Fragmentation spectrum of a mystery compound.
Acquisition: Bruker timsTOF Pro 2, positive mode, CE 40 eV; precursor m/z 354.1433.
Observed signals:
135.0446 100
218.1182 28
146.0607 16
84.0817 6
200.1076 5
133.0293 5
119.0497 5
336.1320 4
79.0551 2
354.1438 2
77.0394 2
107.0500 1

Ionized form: [M+H]+
Neutral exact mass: 353.1351
Calculated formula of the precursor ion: C17H19F3N3O2+
What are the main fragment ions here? 218.1182 C13H16NO2+; 135.0446 C8H7O2+; 84.0817 C5H10N+
Formula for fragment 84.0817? C5H10N+
Which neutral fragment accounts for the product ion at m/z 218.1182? C4H3F3N2
Do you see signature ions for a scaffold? 84.0817 = tetrahydropyridinium (piperidine type)
Molecular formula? C17H18F3N3O2
Unsaturation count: 9
Structural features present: carboxylic acid; tertiary amine; benzene ring; piperidine; pyrazole; trifluoromethyl
Compound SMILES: c1(C(=O)O)ccccc1CN1CCC(n2ccc(C(F)(F)F)n2)CC1
